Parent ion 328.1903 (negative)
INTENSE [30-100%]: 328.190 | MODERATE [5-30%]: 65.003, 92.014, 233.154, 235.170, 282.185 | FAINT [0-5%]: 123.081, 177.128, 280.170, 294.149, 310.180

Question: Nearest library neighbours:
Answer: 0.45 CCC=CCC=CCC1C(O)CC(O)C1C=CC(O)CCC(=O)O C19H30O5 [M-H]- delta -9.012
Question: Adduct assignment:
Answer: [M-H]-
Question: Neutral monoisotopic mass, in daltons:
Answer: 329.1991
Question: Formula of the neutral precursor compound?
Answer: C20H27NO3
Question: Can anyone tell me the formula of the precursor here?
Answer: C20H26NO3-
Question: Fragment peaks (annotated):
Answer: 282.185 C19H24NO-, 235.170 C15H23O2-, 233.154 C15H21O2-, 92.014 C5H2NO-, 65.003 C4HO-
Question: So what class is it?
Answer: Lipids and lipid-like molecules > Steroids and steroid derivatives > Estrane steroids
Question: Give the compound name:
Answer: Trilostane
Question: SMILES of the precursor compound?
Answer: CC12CCC3C(CCC45OC4C(O)=C(C#N)CC35C)C1CCC2O
Question: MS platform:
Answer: Orbitrap ID-X
Question: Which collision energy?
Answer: NCE 20/45/60 merged
